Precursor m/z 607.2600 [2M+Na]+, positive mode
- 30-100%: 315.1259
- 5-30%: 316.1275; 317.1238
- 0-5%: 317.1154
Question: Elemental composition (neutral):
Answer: C14H20N4OS
Question: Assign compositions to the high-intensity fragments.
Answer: 315.1259 C14H20N4NaOS+
Question: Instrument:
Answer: Bruker timsTOF Pro 2
Question: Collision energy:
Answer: 40 eV
Question: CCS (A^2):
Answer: 244.8
